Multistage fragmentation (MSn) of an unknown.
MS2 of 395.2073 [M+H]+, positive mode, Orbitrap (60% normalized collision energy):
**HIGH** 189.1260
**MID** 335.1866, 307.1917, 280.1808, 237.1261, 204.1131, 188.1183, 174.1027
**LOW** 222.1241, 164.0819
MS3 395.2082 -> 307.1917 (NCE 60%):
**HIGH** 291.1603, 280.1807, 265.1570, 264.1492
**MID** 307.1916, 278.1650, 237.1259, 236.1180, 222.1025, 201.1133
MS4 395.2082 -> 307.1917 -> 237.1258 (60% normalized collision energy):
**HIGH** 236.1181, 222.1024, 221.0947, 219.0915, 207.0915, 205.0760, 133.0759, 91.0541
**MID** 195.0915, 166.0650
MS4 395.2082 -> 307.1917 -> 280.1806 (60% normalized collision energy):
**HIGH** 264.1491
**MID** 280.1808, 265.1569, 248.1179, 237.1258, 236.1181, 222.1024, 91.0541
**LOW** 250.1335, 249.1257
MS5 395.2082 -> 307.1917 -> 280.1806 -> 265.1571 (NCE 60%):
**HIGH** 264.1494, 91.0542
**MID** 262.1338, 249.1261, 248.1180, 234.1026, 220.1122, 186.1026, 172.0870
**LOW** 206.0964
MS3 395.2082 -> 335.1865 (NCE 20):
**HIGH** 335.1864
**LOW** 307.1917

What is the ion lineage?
C22H27N4O3+ -(C3H4O3)-> C19H23N4+ -(CHN)-> C18H22N3+ -(CH3)-> C17H19N3+
C22H27N4O3+ -(C2H4O2)-> C20H23N4O+
1. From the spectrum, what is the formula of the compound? C22H26N4O3
2. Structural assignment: c1(C(C)C)cc(C(=O)NC(Cc2ccccc2)C(=O)OC)c2c(C)nn(C)c2n1
3. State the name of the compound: EiM08-20278
